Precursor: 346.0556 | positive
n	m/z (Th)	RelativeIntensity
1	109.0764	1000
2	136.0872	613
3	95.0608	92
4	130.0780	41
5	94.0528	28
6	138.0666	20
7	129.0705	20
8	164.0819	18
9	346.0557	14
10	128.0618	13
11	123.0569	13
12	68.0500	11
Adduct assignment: [M+H]+
Formula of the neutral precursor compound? C16H16BrN3O
Assigned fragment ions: 136.0872 C7H10N3+, 130.0780 C10H10+, 95.0608 C5H7N2+
How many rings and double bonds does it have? 10
What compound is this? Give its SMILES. c1cc(C2CC(NC(=O)c3ccnc(C)n3)C2)ccc1Br
Instrument: Bruker timsTOF Pro 2
Energy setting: 40 eV
CCS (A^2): 191.1
